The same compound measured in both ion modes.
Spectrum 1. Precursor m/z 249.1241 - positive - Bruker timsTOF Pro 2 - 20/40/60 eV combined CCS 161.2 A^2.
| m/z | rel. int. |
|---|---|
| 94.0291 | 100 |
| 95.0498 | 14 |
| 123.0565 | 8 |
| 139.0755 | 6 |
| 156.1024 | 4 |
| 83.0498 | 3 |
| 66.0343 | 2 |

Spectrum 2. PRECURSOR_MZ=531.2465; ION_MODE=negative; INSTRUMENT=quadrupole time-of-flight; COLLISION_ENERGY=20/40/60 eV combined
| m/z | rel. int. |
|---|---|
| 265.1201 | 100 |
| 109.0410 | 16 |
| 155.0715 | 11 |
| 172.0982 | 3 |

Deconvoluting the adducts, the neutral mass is 266.1274 from 249.1241 as [M+H-H2O]+; 266.1269 from 531.2465 as [2M-H]-.
{"formula": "C13H18N2O4", "fragments": "from the [M+H-H2O]+ precursor, 156.1024 C8H14NO2+, 139.0755 C8H11O2+, 123.0565 C6H7N2O+, 95.0498 C6H7O+, 94.0291 C5H4NO+", "smiles": "O=C(NCC(C(=O)O)C1CCOCC1)c1ccc[nH]1"}
